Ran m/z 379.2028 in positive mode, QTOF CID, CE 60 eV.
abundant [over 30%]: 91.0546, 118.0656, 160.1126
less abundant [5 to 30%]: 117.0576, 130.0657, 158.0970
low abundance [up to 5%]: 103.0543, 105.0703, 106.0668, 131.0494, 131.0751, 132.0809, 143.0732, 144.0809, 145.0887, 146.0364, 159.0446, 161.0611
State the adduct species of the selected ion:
[M+H]+
Anyone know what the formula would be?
C23H26N2O3
List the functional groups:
amide, methoxy, aniline nitrogen, benzene ring, pyrrolidine, furan
What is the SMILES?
c1cccc(CN(C)C(=O)c2oc3ccccc3c2COC)c1N1CCCC1
